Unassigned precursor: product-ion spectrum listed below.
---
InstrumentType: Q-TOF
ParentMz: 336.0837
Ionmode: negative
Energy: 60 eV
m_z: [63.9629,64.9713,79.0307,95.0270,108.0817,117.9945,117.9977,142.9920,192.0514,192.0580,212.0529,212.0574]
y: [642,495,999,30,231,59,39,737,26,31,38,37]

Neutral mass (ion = [M-H]-): 336.0837 + 1.0073 = 337.0910 Da.
We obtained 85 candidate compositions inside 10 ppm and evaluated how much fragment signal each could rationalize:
C12H17F2N3O4S +0.6 ppm, 100%
C13H21FNO4PS -0.9 ppm, 99%
C15H16FN3O3S +4.0 ppm, 100%
Fragment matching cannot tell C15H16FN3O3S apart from C12H17F2N3O4S; the correct formula is C12H17F2N3O4S (+0.6 ppm, RDBE 5).
Which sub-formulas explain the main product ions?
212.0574 C7H12F2NO2S-, loss of C5H4N2O2
142.9920 C4H3N2O2S-, loss of C8H13F2NO2
108.0817 C7H10N-, loss of C5H6F2N2O4S
79.0307 C4H3N2-, loss of C8H13F2NO4S
64.9713 HO2S-, loss of C12H15F2N3O2
63.9629 O2S-, loss of C12H16F2N3O2
Here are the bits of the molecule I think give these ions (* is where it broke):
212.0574 *S(=O)(=O)N1CC(C)C(F)(F)C(C)C1
142.9920 *Cn1cc(S(*)(=O)=O)cn1
79.0307 *Cn1cc(*)cn1
We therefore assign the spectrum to CC1CN(S(=O)(=O)c2cnn(CC(=O)O)c2)CC(C)C1(F)F, a compound of formula C12H17F2N3O4S.
